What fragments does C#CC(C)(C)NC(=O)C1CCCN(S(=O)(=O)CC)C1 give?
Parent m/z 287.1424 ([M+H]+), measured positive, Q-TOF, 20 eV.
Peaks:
intense, >30%	176.075, 204.069
moderate, 5-30%	221.096, 287.143, 203.085
faint, <5%	122.028, 84.082, 222.093
